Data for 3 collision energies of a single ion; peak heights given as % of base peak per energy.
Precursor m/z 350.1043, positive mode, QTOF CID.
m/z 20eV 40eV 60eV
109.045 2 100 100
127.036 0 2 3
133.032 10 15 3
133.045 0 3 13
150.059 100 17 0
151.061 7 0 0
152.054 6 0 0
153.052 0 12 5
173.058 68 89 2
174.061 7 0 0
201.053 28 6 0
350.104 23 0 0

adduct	[M+H]+
formula	C15H18F3NO3S
smiles	CC1(NC(=O)CC(c2ccccc2)C(F)(F)F)CCS(=O)(=O)C1
